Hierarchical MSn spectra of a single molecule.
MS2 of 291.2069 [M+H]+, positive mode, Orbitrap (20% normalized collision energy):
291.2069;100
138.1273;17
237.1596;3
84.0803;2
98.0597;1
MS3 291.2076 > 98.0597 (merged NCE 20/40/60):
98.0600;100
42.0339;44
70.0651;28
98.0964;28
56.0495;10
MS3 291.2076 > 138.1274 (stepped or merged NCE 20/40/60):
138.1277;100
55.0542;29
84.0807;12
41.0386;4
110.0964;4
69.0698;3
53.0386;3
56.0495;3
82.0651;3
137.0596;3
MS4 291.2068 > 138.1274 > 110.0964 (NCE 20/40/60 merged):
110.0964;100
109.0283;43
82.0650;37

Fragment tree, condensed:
C17H27N2O2+ -(C12H19NO)-> C5H8NO+
C17H27N2O2+ -(C8H11NO2)-> C9H16N+ -(C2H4)-> C7H12N+
Q: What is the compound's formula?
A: C17H26N2O2
Q: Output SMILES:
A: CC(C)c1ccoc1C(=O)NC1CCN(CC2CC2)CC1
